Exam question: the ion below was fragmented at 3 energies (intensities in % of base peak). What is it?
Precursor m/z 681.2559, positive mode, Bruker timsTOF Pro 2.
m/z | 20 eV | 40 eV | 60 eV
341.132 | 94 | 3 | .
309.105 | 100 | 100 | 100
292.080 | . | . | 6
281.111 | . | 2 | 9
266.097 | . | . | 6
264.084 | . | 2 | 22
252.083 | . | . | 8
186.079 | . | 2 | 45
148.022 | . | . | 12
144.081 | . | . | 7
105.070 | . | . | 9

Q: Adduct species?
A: [2M+H]+
Q: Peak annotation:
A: 309.105 C18H17N2OS+
Q: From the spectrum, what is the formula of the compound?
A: C19H20N2O2S
Q: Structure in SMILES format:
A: COCc1ccc(SCc2nnc(Cc3ccccc3C)o2)cc1
Q: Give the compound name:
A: 2-({[4-(methoxymethyl)phenyl]sulfanyl}methyl)-5-[(2-methylphenyl)methyl]-1,3,4-oxadiazole
